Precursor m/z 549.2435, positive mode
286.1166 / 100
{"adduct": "[2M+Na]+", "formula": "C13H17N3O3", "instrument": "Bruker timsTOF Pro 2", "collision_energy": "stepped 20/40/60 eV", "ccs": "235.5"}
